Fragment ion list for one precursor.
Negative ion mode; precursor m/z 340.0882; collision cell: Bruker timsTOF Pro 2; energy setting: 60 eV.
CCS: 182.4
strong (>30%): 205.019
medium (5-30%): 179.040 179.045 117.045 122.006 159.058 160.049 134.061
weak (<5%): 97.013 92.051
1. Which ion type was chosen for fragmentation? [M-H]-
2. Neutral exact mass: 341.0946
3. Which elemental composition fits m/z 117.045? C7H5N2-
4. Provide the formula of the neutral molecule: C16H15N5O2S
5. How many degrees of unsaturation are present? 12
6. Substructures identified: amide; benzene ring; thiophene
7. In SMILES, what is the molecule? CC(=O)Nc1cccc(C(=O)Nc2nnc(-c3sccc3C)[nH]2)c1
8. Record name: 3-acetamido-N-[5-(3-methylthiophen-2-yl)-4H-1,2,4-triazol-3-yl]benzamide
